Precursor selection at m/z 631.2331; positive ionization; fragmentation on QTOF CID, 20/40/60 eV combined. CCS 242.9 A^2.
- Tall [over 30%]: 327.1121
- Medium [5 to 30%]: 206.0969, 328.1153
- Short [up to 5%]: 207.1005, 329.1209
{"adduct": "[2M+Na]+", "formula": "C16H17FN2O3", "fragments": "327.1121 C16H17FN2NaO3+", "smiles": "O=C(c1cc(CO)on1)N1CCCC1Cc1ccc(F)cc1"}
